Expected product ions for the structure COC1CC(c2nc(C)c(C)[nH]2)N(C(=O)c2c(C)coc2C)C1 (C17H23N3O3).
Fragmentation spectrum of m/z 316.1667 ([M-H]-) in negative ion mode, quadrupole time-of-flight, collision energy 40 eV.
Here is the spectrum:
**low abundance [below 5%]** 95.0494 [C6H7O-], 122.0244 [C6H4NO2-], 123.0338 [C6H5NO2-], 143.0603 [C9H7N2-], 147.0937 [C9H11N2-], 160.0885 [C9H10N3-], 188.0838 [C10H10N3O-], 211.1233
**less abundant [5-30%]** 120.0448 [C7H6NO-], 138.0569 [C7H8NO2-], 145.0772 [C9H9N2-], 148.0393 [C8H6NO2-], 162.1029 [C9H12N3-], 269.1169
**abundant [above 30% of base peak]** 133.0770 [C8H9N2-], 135.0928 [C8H11N2-]
CCS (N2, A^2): 176.7
